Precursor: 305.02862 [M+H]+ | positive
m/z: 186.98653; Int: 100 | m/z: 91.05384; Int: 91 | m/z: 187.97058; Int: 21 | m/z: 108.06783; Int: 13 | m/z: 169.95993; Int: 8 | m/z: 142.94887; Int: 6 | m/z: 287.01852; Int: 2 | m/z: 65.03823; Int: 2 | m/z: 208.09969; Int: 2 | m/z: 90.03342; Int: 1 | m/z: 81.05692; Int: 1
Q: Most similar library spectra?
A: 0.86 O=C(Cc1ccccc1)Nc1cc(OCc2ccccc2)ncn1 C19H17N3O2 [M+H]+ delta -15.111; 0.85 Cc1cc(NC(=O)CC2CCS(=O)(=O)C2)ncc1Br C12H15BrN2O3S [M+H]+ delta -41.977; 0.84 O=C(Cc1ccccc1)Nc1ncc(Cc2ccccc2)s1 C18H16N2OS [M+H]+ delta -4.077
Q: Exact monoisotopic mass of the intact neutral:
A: 304.0211
Q: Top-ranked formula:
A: C14H13BrN2O
Q: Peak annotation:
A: 186.98653 C6H8BrN2+; 108.06783 C6H8N2+; 91.05384 C7H7+
Q: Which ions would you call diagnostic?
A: 91.05384 = benzyl/tropylium
Q: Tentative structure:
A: Cc1nc(NC(=O)Cc2ccccc2)ccc1Br
Q: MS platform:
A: Orbitrap ID-X
Q: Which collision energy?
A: NCE 60%
